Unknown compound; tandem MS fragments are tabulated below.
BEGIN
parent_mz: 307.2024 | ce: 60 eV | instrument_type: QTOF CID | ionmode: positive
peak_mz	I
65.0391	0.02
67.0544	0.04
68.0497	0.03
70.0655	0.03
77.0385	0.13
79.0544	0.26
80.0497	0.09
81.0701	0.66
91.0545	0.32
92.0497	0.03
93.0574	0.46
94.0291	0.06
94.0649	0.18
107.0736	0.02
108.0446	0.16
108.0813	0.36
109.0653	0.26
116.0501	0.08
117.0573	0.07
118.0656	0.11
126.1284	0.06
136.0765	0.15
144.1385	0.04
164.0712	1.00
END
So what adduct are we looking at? [M+H]+. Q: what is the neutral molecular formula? C17H26N2O3. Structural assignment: CCCC1(CO)CCN(C(=O)c2cc(C)c(CC)nc2O)C1. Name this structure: 6-ethyl-3-[3-(hydroxymethyl)-3-propylpyrrolidine-1-carbonyl]-5-methylpyridin-2-ol.
